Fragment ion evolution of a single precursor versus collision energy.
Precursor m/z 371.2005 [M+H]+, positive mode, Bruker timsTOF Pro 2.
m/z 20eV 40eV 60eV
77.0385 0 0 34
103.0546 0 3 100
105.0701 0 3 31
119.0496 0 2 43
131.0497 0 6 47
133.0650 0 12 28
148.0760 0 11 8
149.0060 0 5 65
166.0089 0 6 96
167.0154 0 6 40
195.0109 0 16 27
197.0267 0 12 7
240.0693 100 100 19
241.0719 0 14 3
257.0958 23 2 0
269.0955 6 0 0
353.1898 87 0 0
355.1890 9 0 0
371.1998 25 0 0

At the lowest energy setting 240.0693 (C11H14NO3S+) is the base peak; at the highest, 103.0546 (C8H7+) is.
Q: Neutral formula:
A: C18H30N2O4S
Q: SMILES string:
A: OC(C)C(C)(CC)CNC(=O)c1cc(C)c(C)c(S(=O)(=O)N(C)C)c1
